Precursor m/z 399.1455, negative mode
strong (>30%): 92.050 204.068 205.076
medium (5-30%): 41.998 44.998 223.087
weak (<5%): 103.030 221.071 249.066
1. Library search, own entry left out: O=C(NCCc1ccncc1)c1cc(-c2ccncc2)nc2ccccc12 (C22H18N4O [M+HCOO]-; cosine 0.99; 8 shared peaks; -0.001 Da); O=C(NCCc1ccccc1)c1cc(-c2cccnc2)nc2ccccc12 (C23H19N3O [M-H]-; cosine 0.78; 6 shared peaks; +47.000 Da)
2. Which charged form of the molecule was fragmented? [M+HCOO]-
3. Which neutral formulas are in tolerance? C14H19F5N4O (-1.7 ppm), C22H18N4O (-2.2 ppm), C19H24F2O2S (+2.2 ppm); 32 CHNOPSFCl formulas within 5 ppm
4. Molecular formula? C22H18N4O
5. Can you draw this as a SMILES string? O=C(NCCc1ccncc1)c1cc(-c2ccccn2)nc2ccccc12
6. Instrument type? Orbitrap ID-X
7. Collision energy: NCE 60%
